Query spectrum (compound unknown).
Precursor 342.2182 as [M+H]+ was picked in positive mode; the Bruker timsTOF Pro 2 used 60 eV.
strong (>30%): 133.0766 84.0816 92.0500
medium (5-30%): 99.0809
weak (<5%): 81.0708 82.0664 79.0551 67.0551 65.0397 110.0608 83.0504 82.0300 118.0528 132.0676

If [M+H]+ is correct, the neutral compound is 342.2182 - 1.0073 = 341.2109 Da.
Against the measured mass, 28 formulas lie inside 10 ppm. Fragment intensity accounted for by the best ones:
C13H27N9S -0.3 ppm, 99%
C17H28FN3O3 -1.6 ppm, 100%
C20H27N3O2 +1.7 ppm, 100%
C13H24FN9O +6.3 ppm, 100%
C17H31N3O2S -8.1 ppm, 100%
Equal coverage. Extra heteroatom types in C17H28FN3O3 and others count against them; C20H27N3O2 stands (+1.7 ppm, RDBE 9).
Assigned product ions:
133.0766 C8H9N2+, loss of C12H19NO2
99.0809 C6H11O+, loss of C14H17N3O
92.0500 C6H6N+, loss of C14H22N2O2
84.0816 C5H10N+, loss of C15H18N2O2; tetrahydropyridinium (piperidine type)
81.0708 C6H9+, loss of C14H19N3O2
Possible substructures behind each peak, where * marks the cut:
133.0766 *n1c(C)nc2ccccc21
99.0809 *C1CCCOC1C
84.0816 *C1CCN(*)CC1
Everything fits 2-methyl-1-[1-(2-methyloxane-3-carbonyl)piperidin-4-yl]-1H-1,3-benzodiazole, C20H27N3O2, SMILES Cc1nc2ccccc2n1C1CCN(C(=O)C2CCCOC2C)CC1.
